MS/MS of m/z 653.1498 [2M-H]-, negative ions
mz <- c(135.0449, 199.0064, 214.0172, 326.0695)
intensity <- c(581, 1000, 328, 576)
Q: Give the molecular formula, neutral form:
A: C14H17NO6S
Q: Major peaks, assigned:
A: 326.0695 C14H16NO6S-, 199.0064 C8H7O4S-, 135.0449 C8H7O2-
Q: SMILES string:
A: O=C(O)C(CC1CC1)NS(=O)(=O)c1cccc2c1OCCO2
Q: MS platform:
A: Bruker timsTOF Pro 2
Q: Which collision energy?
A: 60 eV
Q: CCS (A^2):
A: 236.0
